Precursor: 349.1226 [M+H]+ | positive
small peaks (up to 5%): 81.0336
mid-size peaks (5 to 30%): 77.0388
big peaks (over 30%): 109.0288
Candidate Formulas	C13H23ClF2O6 (+0.6 ppm), C12H23F2O7P (+1.1 ppm), C17H20N2O4S (+2.7 ppm), C20H17ClN4 (+3.3 ppm); 95 CHNOPSFCl formulas within 10 ppm
Formula	C17H20N2O4S
Precursor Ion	C17H21N2O4S+
Groups	amide, sulfonamide, benzene ring, piperidine, furan
Name	N-[1-(3-methylfuran-2-carbonyl)piperidin-3-yl]benzenesulfonamide
Smiles	Cc1ccoc1C(=O)N1CCCC(NS(=O)(=O)c2ccccc2)C1
Instrument	Bruker timsTOF Pro 2
Collision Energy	60 eV
Ccs	176.5
